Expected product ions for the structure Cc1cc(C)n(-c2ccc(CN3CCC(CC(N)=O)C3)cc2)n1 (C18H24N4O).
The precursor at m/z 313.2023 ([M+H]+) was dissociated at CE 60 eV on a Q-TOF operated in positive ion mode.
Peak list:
m/z;rel_int
117.0706;100
143.0738;82
185.1082;81
115.0550;73
91.0549;49
144.0808;47
169.0773;28
89.0394;27
141.0706;25
129.0580;24
90.0468;23
170.0840;19
158.0973;17
Ion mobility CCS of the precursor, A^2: 183.9
